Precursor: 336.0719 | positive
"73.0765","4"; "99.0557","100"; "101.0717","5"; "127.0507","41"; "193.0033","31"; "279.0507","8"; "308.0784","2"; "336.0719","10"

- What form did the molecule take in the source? [M+H]+
- Monoisotopic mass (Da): 335.0648
- Formula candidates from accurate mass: C13H13ClF3N3O2 (-0.6 ppm), C8H19ClFN5O2S2 (-1.9 ppm), C9H6F5N9 (-6.0 ppm), C14H16F3NOS2 (+6.2 ppm), C10H15FN5O3PS (+8.7 ppm); 85 CHNOPSFCl formulas within 10 ppm
- State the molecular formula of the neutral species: C13H13ClF3N3O2
- Formula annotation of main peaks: 279.0507 C11H11ClF3N2O+, 193.0033 C8H5ClF3+, 127.0507 C5H7N2O2+, 101.0717 C4H9N2O+, 99.0557 C4H7N2O+, 73.0765 C3H9N2+
- Which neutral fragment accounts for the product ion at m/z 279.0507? C2H3NO
- In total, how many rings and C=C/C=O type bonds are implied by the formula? 7
- Suggested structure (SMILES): O=C1CN(C(=O)NC(c2ccc(Cl)cc2)C(F)(F)F)CCN1
- Which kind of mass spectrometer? Bruker timsTOF Pro 2
- Collision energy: 20 eV
- Collision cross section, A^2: 175.9
